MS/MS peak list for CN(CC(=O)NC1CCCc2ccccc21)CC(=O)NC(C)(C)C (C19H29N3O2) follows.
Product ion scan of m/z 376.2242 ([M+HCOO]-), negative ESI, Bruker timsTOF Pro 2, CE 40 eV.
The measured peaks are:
ABUNDANT (over 30%): 114.092 200.140 215.119 330.219. LESS ABUNDANT (5 to 30%): 101.071 141.103. LOW ABUNDANCE (up to 5%): 85.042 257.131.
